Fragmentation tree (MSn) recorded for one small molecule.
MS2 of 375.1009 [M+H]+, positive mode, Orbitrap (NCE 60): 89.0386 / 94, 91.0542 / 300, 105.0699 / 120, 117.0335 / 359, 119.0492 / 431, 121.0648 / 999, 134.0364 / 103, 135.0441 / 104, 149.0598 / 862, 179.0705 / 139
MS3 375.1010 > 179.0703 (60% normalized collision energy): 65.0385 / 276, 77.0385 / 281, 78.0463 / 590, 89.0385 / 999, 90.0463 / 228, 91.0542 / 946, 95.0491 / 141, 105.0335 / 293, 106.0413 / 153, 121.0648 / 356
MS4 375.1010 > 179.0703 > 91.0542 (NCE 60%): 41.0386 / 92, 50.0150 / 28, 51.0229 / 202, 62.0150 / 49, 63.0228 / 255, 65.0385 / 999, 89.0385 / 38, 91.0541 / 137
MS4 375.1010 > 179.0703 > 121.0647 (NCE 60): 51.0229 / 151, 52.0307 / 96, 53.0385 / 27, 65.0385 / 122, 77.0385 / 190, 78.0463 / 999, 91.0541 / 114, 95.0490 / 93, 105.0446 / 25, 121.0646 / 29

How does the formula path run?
C18H19N2O5S+ -(C8H8N2O2S)-> C10H11O3+ -(C3H4O3)-> C7H7+
C18H19N2O5S+ -(C8H8N2O2S)-> C10H11O3+ -(C2H2O2)-> C8H9O+
1. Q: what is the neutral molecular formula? C18H18N2O5S
2. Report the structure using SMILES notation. COC(=O)c1ccc(OC)c(CN2C=NS(=O)(=O)c3ccc(C)cc32)c1
